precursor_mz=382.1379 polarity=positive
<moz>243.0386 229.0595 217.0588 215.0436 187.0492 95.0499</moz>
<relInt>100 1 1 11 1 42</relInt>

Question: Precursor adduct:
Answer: [M+H]+
Question: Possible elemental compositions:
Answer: C12H24Cl2F3N5O (-1.0 ppm), C18H18F3N3O3 (+1.6 ppm), C18H24NO6P (-9.2 ppm); 116 CHNOPSFCl formulas within 10 ppm
Question: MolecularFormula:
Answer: C18H18F3N3O3
Question: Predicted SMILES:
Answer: CCN(Cc1occc1C)C(=O)c1ccc2c(c1)[nH]c(=O)n2CC(F)(F)F
Question: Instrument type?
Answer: Bruker timsTOF Pro 2
Question: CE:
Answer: 40 eV
Question: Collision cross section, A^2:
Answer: 188.1
